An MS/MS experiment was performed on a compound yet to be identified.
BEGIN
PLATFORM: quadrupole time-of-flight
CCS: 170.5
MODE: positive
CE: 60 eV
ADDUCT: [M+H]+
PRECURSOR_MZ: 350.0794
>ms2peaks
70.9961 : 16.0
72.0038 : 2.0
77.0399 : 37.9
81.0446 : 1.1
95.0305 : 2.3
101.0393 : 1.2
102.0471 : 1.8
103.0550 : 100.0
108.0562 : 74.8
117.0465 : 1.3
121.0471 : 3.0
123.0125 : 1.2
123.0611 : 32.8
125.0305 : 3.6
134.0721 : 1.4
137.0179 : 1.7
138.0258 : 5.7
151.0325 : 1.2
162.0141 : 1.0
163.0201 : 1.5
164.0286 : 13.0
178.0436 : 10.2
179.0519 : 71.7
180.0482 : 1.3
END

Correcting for [M+H]+, the parent compound comes out at 350.0794 - 1.0073 = 349.0721 Da.
Taking C16H16FN3OS2 from the 101 candidates at 10 ppm (+0.7 ppm error, RDBE 10).
Product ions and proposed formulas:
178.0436 C8H8N3S+, loss of C8H9FOS
123.0611 C8H8F+, loss of C8H9N3OS2
Portions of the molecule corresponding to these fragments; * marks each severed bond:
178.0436 *Cc1csc(-c2cnn(C)c2)n1
123.0611 *C(C)c1ccccc1F
The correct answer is 4-{[1-(2-fluorophenyl)ethanesulfinyl]methyl}-2-(1-methyl-1H-pyrazol-4-yl)-1,3-thiazole, C16H16FN3OS2, SMILES n1cc(-c2nc(CS(=O)C(C)c3ccccc3F)cs2)cn1C.
